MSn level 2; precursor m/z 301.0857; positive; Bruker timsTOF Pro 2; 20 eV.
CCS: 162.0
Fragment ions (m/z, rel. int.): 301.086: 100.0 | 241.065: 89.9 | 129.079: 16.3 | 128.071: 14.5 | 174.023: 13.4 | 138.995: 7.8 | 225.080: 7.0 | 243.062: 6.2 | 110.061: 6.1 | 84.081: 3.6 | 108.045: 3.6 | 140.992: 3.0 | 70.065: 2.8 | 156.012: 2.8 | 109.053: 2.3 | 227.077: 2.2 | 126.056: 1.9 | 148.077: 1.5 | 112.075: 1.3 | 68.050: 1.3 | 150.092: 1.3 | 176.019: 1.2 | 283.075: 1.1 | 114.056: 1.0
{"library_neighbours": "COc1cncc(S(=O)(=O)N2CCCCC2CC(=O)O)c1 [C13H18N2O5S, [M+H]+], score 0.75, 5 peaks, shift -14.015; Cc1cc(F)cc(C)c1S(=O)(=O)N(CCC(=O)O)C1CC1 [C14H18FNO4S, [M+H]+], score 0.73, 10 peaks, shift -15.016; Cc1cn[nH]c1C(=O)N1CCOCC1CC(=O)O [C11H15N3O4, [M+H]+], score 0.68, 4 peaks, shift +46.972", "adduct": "[M+H]+", "candidate_formulas": "C12H16N2O5S (+1.4 ppm), C15H21ClS2 (+3.7 ppm), C17H13FO4 (-4.5 ppm); 59 CHNOPSFCl formulas within 10 ppm", "formula": "C12H16N2O5S", "fragments": "241.065 C10H13N2O3S+; 129.079 C6H11NO2+; 128.071 C6H10NO2+", "neutral_losses": "C2H4O2 (acetic acid) to 241.065", "smiles": "COc1cncc(S(=O)(=O)N(CCC(=O)O)C2CC2)c1"}
